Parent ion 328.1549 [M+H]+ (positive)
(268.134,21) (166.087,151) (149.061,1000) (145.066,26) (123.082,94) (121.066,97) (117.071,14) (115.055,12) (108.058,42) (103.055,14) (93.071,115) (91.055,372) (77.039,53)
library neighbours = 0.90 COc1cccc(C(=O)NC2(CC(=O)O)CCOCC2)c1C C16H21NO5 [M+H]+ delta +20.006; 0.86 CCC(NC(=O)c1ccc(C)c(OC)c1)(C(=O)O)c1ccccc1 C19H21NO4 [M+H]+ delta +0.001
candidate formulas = C14H24F3NO2S (-1.1 ppm), C10H23FN5O4P (+1.4 ppm), C19H21NO4 (+1.7 ppm), C9H23Cl2N9 (+7.0 ppm), C16H25NO4S (-8.6 ppm); 39 CHNOPSFCl formulas within 10 ppm
formula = C19H21NO4
fragments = 166.087 C9H12NO2+, 149.061 C9H9O2+, 123.082 C8H11O+, 121.066 C8H9O+, 108.058 C7H8O+, 93.071 C7H9+, 91.055 C7H7+, 77.039 C6H5+
rdbe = 10
smiles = COc1cccc(C(=O)NC(CC(=O)O)c2cccc(C)c2)c1C
name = 3-[(3-methoxy-2-methylphenyl)formamido]-3-(3-methylphenyl)propanoic acid
instrument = Bruker timsTOF Pro 2
collision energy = 20/40/60 eV combined
ccs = 180.9
